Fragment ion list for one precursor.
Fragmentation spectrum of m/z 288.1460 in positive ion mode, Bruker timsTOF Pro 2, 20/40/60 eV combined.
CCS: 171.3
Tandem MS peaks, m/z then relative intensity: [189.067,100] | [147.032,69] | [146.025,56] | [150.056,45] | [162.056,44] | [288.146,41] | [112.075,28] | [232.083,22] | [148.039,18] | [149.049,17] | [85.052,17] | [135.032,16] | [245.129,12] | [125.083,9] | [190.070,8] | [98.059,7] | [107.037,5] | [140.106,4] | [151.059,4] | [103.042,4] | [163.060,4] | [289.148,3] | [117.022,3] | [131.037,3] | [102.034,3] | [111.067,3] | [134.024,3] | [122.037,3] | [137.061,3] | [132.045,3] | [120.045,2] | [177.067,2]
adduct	[M+H]+
neutral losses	C4H8 (butene) to 232.083
formula	C14H17N5O2
smiles	CCCCn1nnnc1COc1ccc(C#N)cc1OC
